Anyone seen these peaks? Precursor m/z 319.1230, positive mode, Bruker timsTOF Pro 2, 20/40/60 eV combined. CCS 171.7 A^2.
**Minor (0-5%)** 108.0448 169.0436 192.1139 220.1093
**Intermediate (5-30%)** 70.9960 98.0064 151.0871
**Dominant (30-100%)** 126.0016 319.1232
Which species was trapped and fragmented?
[M+H]+
Provide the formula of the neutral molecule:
C15H18N4O2S
Which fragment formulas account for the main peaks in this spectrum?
169.0436 C7H9N2OS+, 151.0871 C8H11N2O+, 126.0016 C5H4NOS+, 98.0064 C4H4NS+
Structure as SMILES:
COc1ccnc(N2CCN(C(=O)c3scnc3C)CC2)c1
